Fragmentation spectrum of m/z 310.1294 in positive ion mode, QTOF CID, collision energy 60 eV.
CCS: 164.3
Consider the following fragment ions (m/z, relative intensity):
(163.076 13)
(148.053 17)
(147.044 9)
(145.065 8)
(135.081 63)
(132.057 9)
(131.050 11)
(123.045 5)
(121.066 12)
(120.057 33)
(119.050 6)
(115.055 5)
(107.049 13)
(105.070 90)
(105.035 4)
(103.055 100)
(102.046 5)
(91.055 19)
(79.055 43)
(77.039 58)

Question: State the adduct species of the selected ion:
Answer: [M+H]+
Question: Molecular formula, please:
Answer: C15H19NO6
Question: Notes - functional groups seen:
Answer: carboxylic acid, amide, alcohol, methoxy, benzene ring
Question: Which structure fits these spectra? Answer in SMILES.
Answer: c1c(OC)ccc2c1CC(C(=O)NCC(C)(O)C(=O)O)CO2
Question: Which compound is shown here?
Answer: 2-hydroxy-3-[(6-methoxy-3,4-dihydro-2H-1-benzopyran-3-yl)formamido]-2-methylpropanoic acid
